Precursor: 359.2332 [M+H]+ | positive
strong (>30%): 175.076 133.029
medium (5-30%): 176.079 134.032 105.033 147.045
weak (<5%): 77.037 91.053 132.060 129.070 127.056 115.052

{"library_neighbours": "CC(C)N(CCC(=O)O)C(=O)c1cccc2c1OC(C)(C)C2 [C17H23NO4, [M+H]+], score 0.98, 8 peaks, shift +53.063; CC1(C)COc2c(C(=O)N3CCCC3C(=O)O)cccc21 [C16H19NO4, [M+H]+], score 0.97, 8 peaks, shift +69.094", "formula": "C21H30N2O3", "fragments": "175.076 C11H11O2+; 147.045 C9H7O2+; 133.029 C8H5O2+; 105.033 C7H5O+", "smiles": "CCN(CC(=O)N1CCCCCC1)C(=O)c1cccc2c1OCC2(C)C", "instrument": "Bruker timsTOF Pro 2", "collision_energy": "60 eV", "ccs": "278.5"}
